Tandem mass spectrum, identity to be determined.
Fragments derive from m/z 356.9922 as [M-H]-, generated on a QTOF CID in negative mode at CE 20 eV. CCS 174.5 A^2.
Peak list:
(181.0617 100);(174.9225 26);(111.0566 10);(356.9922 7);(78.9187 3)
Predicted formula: C13H15BrN2O3S
What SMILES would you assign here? Cc1csc(C(=O)NC2CC(=O)N(C(C)C)C2=O)c1Br
